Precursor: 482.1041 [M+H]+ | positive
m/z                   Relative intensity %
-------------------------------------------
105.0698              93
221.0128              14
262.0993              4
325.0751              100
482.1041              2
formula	C23H20ClN5O3S
precursor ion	C23H21ClN5O3S+
groups	amide; methoxy; thioether; benzene ring; pyrimidine; aryl chloride
smiles	COc1ccc(NC(=O)CSc2nc3nccnc3c(=O)n2Cc2ccc(C)cc2)cc1Cl
instrument	Orbitrap ID-X
collision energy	NCE 15
